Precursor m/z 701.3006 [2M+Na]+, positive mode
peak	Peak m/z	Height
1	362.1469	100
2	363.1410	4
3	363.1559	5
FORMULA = C17H20F3N3O
INSTRUMENT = Bruker timsTOF Pro 2
COLLISION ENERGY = 60 eV
CCS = 246.1
